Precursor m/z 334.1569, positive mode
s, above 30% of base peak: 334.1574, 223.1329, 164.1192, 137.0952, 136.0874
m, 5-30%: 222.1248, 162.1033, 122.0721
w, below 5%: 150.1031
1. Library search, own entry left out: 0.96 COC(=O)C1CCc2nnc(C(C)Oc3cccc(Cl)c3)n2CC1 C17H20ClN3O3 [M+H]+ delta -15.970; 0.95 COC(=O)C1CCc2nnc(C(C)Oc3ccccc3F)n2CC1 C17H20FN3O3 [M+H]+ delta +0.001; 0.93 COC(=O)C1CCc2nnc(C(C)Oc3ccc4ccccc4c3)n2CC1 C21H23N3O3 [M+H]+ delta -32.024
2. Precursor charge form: [M+H]+
3. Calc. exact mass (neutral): 333.1489
4. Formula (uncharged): C17H20FN3O3
5. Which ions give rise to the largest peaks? 136.0874 C7H10N3+
6. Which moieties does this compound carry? ester, methoxy, benzene ring, aryl fluoride
7. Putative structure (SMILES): COC(=O)C1CCc2nnc(C(C)Oc3ccc(F)cc3)n2CC1
8. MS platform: Bruker timsTOF Pro 2
9. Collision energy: 20/40/60 eV combined
10. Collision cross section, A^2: 178.3
